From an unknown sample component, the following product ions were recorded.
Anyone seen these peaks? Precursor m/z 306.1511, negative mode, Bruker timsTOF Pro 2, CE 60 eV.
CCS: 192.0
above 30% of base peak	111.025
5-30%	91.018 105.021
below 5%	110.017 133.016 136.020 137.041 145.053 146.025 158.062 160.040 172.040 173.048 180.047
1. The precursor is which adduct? [M-H]-
2. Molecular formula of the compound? C17H22FNO3
3. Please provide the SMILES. O=C(NC1CCOC2(CCCCC2)C1)c1ccc(O)cc1F
